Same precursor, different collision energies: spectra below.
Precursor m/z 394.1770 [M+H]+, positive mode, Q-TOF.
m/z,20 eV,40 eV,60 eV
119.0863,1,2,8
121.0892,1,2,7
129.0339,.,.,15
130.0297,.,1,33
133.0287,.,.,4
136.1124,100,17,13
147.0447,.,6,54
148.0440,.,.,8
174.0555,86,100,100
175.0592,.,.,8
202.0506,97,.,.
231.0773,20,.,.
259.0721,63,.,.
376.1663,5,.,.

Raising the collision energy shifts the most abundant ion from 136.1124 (C9H14N+) to 174.0555 (C10H8NO2+).
FRAGMENTS	259.0721 C13H11N2O4+, 231.0773 C12H11N2O3+, 202.0506 C11H8NO3+, 174.0555 C10H8NO2+, 136.1124 C9H14N+, 130.0297 C8H4NO+, 129.0339 C9H5O+
FORMULA	C22H23N3O4
SMILES	c12ccccc1C(=O)N(C(C)C(=O)NCC(=O)Nc1c(C)cc(C)cc1C)C2=O
